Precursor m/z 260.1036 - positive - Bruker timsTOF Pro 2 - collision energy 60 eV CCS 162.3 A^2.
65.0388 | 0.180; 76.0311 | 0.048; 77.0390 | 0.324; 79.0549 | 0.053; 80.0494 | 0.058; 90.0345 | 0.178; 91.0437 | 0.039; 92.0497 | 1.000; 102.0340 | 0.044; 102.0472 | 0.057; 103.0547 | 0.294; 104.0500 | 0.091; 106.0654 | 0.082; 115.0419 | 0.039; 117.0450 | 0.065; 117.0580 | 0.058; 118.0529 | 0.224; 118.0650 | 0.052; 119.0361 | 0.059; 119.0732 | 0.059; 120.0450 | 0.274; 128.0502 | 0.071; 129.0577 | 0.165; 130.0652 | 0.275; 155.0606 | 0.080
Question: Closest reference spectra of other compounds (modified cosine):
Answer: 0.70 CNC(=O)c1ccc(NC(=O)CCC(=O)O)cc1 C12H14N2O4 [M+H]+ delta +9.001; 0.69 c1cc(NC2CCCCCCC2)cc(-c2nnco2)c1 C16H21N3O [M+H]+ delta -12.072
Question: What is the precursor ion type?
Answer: [M+H]+
Question: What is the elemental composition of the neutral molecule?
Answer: C13H13N3O3
Question: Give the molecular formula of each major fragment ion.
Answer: 130.0652 C9H8N+, 129.0577 C9H7N+, 120.0450 C7H6NO+, 118.0529 C7H6N2+, 104.0500 C7H6N+, 92.0497 C6H6N+, 90.0345 C6H4N+, 77.0390 C6H5+
Question: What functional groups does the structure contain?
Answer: amide; alcohol; benzene ring
Question: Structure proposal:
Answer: Cc1nnc(-c2cccc(NC(=O)C3(O)CC3)c2)o1
Question: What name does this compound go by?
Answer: 1-hydroxy-N-[3-(5-methyl-1,3,4-oxadiazol-2-yl)phenyl]cyclopropane-1-carboxamide
